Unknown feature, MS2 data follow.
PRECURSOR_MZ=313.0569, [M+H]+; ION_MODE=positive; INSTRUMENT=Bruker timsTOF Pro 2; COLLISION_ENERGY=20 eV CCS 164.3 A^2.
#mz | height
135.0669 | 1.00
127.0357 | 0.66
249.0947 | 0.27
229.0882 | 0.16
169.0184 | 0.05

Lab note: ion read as [M+H]+, so M = 313.0569 - 1.0073 = 312.0496 Da.
For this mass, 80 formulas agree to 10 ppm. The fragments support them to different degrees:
C13H14FN2O2PS -0.4 ppm, 100%
C12H10F2N4O2S +1.2 ppm, 100%
C9H11F3N4O3S -2.5 ppm, 100%
C10H15F2N2O3PS -4.1 ppm, 100%
Peak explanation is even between C12H10F2N4O2S and C9H11F3N4O3S. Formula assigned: C12H10F2N4O2S (+1.2 ppm, RDBE 9).
Observed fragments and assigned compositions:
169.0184 C5H5N4OS+, loss of C7H6F2O
127.0357 C7H5F2+, loss of C5H6N4O2S
Cleavage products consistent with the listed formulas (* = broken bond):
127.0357 *Cc1ccc(F)cc1F
So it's Cc1n[nH]c(NS(=O)(=O)Cc2ccc(F)cc2F)c1C#N, which fits C12H10F2N4O2S.
